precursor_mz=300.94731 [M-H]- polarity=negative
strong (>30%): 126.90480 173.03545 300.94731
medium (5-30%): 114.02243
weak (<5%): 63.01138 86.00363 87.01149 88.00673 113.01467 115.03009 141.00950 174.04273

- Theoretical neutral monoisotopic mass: 301.9552
- Elemental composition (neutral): C9H7IN2O2
- Exercise: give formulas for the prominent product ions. 173.03545 C9H5N2O2-, 126.90480 I-, 115.03009 C7H3N2-, 114.02243 C7H2N2-, 113.01467 C7HN2-
- List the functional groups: ester, methoxy, benzene ring, pyrazole
- Structure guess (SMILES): c1(I)[nH]nc2cc(C(=O)OC)ccc12
- MS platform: Orbitrap ID-X, MSn scans merged into one pseudo-MS2
- Collision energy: stepped or merged NCE 20/40/45/60
